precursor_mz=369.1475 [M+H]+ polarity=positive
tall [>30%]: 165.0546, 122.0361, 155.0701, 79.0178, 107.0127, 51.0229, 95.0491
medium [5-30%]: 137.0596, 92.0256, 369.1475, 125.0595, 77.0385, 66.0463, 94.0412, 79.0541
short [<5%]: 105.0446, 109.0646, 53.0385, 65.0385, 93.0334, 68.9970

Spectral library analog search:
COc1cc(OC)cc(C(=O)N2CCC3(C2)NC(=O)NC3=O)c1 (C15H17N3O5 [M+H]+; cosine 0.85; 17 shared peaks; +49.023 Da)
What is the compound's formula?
C17H24N2O5S
Give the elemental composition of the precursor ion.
C17H25N2O5S+
Main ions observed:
165.0546 C9H9O3+; 122.0361 C7H6O2+; 79.0178 C5H3O+
Functional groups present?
amide; sulfone; methoxy; tertiary amine; benzene ring; piperazine
Predicted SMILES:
O(C)c1cc(OC)cc(C(=O)N2CCN(C3CCS(=O)(=O)C3)CC2)c1
Instrument:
Orbitrap ID-X, MSn scans merged into one pseudo-MS2
CE:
NCE 20/30/40/60 merged
